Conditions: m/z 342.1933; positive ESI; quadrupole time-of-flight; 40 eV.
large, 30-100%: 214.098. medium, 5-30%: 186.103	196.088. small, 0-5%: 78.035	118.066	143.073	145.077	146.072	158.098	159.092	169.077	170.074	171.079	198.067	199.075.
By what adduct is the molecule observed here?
[M+H]+
Neutral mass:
341.1852
Deduce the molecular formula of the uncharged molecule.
C18H23N5O2
Identify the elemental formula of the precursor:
C18H24N5O2+
Structural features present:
amide, pyridine, pyrrolidine, pyrazole
SMILES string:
CC(C)c1c(C(=O)N2CCC(CC(N)=O)C2)cnn1-c1ccccn1
